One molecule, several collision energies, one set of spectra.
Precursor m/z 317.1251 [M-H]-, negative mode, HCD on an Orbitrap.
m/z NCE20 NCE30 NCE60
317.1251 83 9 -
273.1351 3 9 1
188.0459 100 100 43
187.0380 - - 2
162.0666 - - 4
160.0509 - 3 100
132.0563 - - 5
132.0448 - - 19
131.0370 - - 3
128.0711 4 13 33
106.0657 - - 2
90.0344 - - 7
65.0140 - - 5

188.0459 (C9H6N3O2-) rules the low-energy spectrum, and 160.0509 (C8H6N3O-) rules the high-energy one.
1. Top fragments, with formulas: 188.0459 C9H6N3O2-; 160.0509 C8H6N3O-; 132.0448 C8H6NO-; 128.0711 C6H10NO2-
2. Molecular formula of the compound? C15H18N4O4
3. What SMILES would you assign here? Cc1nc2cc[nH]n2c(=O)c1CC(=O)N1CCCC(C(=O)O)C1
